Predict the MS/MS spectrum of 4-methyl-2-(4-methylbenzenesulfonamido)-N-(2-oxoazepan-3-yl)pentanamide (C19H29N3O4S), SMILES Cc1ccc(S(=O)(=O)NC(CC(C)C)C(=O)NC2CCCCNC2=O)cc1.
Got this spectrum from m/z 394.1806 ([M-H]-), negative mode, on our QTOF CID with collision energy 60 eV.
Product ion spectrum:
78.973 4 HNO2S-
79.980 10 H2NO2S-
91.054 17 C7H7-
104.049 3 C7H6N-
106.065 59 C7H8N-
107.050 6 C7H7O-
127.087 4 C6H11N2O-
154.010 2
155.017 61 C7H7O2S-
170.028 100 C7H8NO2S-
238.092 5 C12H16NO2S-
Collision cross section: 195.8
